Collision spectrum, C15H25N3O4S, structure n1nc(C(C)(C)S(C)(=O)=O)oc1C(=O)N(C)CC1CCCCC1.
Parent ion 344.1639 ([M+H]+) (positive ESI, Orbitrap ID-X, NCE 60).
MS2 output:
# m/z  I(rel)
55.0540  100
60.0441  8
67.0539  3
69.0695  8
72.0440  7
83.0600  3
95.0851  20
97.0392  6
97.1008  54
111.0550  9
112.0628  9
154.1223  3
